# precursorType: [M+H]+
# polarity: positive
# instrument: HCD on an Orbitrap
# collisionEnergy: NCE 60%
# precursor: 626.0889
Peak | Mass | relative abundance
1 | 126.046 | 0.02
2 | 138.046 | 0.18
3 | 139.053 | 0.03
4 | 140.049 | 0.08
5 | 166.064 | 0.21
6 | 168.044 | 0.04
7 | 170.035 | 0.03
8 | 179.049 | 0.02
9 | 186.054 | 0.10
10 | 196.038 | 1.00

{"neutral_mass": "625.0815", "formula": "C26H17ClF9N3O3", "smiles": "O=C(CNC(=O)c1ccc(C2=NOC(c3cc(Cl)cc(C(F)(F)F)c3)(C(F)(F)F)C2)c2ccccc12)NCC(F)(F)F", "name": "Afoxolaner"}
